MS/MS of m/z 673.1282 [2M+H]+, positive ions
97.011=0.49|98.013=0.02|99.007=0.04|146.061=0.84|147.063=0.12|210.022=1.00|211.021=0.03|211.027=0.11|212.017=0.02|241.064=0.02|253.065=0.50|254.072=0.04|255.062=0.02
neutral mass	336.0602
formula	C15H16N2O3S2
fragments	210.022 C9H8NO3S+; 146.061 C9H8NO+; 97.011 C5H5S+
smiles	CN(Cc1ccsc1)S(=O)(=O)c1ccc2c(c1)C(=O)NCC2
name	N-methyl-1-oxo-N-[(thiophen-3-yl)methyl]-1,2,3,4-tetrahydroisoquinoline-7-sulfonamide
instrument	Bruker timsTOF Pro 2
collision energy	60 eV
ccs	239.6
